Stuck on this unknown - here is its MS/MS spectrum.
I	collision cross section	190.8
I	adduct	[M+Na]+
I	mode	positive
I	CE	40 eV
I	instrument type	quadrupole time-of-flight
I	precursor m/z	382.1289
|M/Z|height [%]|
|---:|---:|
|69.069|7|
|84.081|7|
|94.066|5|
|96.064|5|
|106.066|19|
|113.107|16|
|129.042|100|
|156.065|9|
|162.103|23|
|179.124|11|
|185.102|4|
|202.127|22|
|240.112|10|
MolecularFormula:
C19H22ClN3O2
Annotated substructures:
amide; benzene ring; pyridine; piperazine; aryl chloride
Compound:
2-(2-chloro-5-methylphenoxy)-1-[4-(pyridin-2-yl)piperazin-1-yl]propan-1-one
SMILES:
Cc1ccc(Cl)c(OC(C)C(=O)N2CCN(c3ccccn3)CC2)c1
